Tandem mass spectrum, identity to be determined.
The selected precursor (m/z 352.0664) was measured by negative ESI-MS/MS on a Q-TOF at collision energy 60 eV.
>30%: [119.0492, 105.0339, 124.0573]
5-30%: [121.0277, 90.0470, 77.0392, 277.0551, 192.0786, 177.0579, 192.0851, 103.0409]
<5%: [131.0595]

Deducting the [M-H]- adduct from the precursor gives 352.0664 + 1.0073 = 353.0737 Da.
formula_candidates=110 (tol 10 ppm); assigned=C16H16FNO5S; error=+1.0 ppm; rdbe=9
Interpretation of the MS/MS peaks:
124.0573 C7H7FN-, loss of C9H8O5S
121.0277 C7H5O2-, loss of C9H10FNO3S
119.0492 C8H7O-, loss of C8H8FNO4S
105.0339 C7H5O-, loss of C9H10FNO4S
90.0470 C7H6-, loss of C9H9FNO5S
77.0392 C6H5-, loss of C10H10FNO5S
Parts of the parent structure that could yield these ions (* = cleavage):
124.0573 *Nc1cc(C)ccc1F
119.0492 *Cc1ccc(OC)c(*)c1
105.0339 *c1ccc(OC)c(*)c1
90.0470 *c1ccc(C)cc1*
Output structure COc1ccc(CC(=O)O)cc1S(=O)(=O)Nc1cc(C)ccc1F, formula C16H16FNO5S.
